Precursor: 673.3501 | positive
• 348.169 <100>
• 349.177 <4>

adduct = [2M+Na]+
formula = C19H23N3O2
instrument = Bruker timsTOF Pro 2
collision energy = stepped 20/40/60 eV
ccs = 272.7
